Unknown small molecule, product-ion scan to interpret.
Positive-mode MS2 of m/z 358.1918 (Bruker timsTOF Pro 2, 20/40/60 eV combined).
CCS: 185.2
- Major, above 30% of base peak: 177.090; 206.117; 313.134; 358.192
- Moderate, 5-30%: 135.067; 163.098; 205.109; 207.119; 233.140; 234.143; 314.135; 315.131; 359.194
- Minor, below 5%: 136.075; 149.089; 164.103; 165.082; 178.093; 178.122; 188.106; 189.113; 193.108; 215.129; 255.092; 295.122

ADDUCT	[M+H]+
FORMULA	C15H27N5O3S
NAME	(3R,5R)-5-[(dimethylamino)methyl]-1-{6-[(3-methanesulfonylpropyl)amino]pyrimidin-4-yl}pyrrolidin-3-ol
SMILES	CN(C)CC1CC(O)CN1c1cc(NCCCS(C)(=O)=O)ncn1
